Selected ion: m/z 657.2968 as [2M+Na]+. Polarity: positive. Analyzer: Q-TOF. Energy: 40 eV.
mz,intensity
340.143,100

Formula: C17H20FN3O2.
